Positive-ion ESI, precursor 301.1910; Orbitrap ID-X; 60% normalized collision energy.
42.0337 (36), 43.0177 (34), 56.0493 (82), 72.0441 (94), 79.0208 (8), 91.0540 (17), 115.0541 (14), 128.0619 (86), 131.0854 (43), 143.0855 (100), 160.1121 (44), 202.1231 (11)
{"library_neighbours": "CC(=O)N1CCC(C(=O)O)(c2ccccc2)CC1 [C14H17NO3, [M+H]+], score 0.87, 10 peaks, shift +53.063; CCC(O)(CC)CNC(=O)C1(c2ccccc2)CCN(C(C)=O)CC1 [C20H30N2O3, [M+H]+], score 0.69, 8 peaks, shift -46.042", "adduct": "[M+H]+", "formula": "C18H24N2O2", "smiles": "CC(=O)N1CCC(C(=O)NC2CCC2)(c2ccccc2)CC1"}
